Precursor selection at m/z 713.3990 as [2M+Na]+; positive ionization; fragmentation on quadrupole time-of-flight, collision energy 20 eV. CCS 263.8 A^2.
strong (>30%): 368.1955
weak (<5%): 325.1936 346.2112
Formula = C19H27N3O3
